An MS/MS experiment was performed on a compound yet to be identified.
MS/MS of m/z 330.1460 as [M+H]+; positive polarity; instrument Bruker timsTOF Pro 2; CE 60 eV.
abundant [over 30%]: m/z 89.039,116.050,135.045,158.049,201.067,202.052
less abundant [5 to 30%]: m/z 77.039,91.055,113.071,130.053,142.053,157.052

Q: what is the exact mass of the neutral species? 329.1376
Which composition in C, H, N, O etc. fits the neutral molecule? C17H19N3O4
Unsaturation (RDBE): 10
Molecular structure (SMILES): COc1ccccc1-c1cc(C(=O)N2CCN(C(C)=O)CC2)no1
Name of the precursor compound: 1-{4-[5-(2-methoxyphenyl)-1,2-oxazole-3-carbonyl]piperazin-1-yl}ethan-1-one
